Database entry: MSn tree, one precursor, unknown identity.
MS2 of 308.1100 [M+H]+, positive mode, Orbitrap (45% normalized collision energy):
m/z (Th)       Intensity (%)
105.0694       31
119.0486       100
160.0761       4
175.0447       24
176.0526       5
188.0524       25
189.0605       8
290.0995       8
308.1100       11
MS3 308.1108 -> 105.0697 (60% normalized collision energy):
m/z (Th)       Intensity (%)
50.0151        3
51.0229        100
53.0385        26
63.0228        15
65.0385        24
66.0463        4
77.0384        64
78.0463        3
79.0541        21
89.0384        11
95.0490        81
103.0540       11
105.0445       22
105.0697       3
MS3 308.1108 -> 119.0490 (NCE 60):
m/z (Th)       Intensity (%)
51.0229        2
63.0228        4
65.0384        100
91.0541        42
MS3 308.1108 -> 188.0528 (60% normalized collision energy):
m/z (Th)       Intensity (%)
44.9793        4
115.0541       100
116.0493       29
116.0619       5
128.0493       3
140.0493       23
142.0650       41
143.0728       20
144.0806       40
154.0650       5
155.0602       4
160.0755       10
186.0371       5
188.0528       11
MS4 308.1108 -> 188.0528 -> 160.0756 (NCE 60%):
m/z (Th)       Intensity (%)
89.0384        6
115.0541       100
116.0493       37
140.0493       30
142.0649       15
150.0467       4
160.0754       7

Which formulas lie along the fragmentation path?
C19H18NOS+ -(C11H9NOS)-> C8H9+
C19H18NOS+ -(C11H11NS)-> C8H7O+
C19H18NOS+ -(C8H8O)-> C11H10NS+
1. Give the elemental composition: C19H17NOS
2. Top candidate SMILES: c1cc(C)ccc1C(=O)CSc1cc(C)c2ccccc2n1
